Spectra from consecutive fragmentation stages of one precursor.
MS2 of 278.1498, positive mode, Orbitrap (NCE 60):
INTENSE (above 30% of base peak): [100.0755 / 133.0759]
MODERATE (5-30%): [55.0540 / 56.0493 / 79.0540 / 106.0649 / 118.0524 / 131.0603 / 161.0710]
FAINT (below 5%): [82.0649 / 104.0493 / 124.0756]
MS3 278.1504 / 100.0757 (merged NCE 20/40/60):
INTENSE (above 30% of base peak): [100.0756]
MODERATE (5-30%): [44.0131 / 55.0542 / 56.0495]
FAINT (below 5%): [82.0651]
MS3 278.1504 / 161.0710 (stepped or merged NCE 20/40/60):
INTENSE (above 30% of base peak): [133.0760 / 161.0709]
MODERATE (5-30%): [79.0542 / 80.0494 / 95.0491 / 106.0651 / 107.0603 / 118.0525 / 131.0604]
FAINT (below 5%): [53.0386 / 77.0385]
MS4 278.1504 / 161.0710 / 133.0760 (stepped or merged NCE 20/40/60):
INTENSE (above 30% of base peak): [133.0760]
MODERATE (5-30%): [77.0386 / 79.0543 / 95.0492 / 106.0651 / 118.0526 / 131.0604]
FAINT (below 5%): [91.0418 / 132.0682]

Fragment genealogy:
C14H20N3O3+, minus C9H10N2O2 gives C5H10NO+
C14H20N3O3+, minus C5H11NO2 gives C9H9N2O+, minus CO gives C8H9N2+
- Precursor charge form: [M+H]+
- What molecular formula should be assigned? C14H19N3O3
- Elucidated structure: O=C(O)CCCCNC(=O)C1CCc2ncncc2C1
